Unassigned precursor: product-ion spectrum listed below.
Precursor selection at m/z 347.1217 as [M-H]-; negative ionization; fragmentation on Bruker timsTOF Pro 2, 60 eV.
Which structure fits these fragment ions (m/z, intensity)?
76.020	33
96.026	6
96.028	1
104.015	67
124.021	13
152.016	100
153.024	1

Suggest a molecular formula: C18H18F2N2O3. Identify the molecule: N-{3-fluoro-4-[(3-fluorophenyl)methoxy]phenyl}-2-(N-methylacetamido)acetamide. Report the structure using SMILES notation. Fc1cccc(COc2ccc(NC(=O)CN(C)C(C)=O)cc2F)c1.
